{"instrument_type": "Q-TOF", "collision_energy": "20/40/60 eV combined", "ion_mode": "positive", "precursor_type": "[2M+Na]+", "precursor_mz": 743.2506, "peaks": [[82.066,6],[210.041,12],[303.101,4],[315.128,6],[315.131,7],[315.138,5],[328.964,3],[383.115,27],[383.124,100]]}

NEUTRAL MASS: 360.1297
FORMULA: C16H19F3N2O4
NAME: 1-[({2-[4-(trifluoromethyl)phenoxy]ethyl}carbamoyl)methyl]pyrrolidine-2-carboxylic acid
SMILES: c1(OCCNC(=O)CN2CCCC2C(=O)O)ccc(C(F)(F)F)cc1
